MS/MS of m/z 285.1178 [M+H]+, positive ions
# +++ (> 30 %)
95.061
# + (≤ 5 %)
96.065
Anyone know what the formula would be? C15H16N4S
Functional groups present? thioether, benzene ring, imidazole
Compound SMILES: C=CCn1c(SCc2nccn2C)nc2ccccc21
MS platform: Bruker timsTOF Pro 2
CE: 60 eV
CCS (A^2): 161.8
